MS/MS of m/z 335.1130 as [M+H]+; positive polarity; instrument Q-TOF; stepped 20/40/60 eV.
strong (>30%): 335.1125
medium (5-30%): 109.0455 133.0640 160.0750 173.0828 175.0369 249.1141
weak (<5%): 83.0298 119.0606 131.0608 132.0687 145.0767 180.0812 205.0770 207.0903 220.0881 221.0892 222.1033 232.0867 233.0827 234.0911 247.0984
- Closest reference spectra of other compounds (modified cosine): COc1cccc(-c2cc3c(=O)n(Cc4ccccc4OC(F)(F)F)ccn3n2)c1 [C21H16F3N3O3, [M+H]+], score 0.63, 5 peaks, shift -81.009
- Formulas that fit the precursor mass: C9H20ClFN4O6 (+0.5 ppm), C13H22F4OS2 (+2.7 ppm), C10H21ClF2N4O2S (+4.6 ppm), C16H13F3N4O (+4.7 ppm), C11H20ClN6O2P (-5.0 ppm); 81 CHNOPSFCl formulas within 10 ppm
- Composition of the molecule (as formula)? C16H13F3N4O
- Fragment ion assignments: 180.0812 C13H10N+; 175.0369 C8H6F3O+
- Give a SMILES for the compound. FC(F)(F)Oc1cccc(CNc2cccc(-c3nnc[nH]3)c2)c1
